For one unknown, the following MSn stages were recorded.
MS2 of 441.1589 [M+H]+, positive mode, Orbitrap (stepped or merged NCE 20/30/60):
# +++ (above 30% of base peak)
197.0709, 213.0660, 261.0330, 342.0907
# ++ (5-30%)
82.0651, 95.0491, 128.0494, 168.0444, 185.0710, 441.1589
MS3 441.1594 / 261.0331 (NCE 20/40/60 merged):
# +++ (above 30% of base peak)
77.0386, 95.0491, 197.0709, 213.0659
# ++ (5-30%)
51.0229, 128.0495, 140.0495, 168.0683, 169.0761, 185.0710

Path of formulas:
C22H25N4O4S+, minus C10H16N2O gives C12H9N2O3S+
Formula: C22H24N4O4S
Smiles: O=S(=O)(c1cnc2onc(-c3ccccc3)c2c1)N1CCC(N2CCCCC2=O)CC1
